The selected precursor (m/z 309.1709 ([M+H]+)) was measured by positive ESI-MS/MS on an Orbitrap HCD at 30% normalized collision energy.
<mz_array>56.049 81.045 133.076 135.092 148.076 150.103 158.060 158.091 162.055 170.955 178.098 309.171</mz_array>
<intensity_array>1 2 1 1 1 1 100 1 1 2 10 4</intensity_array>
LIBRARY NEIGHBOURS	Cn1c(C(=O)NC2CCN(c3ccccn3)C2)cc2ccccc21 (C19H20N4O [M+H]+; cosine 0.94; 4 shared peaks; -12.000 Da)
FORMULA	C18H20N4O
SMILES	C1(c2cn[nH]c2)CCCN(C(=O)c2cccc3c2ccn3C)C1
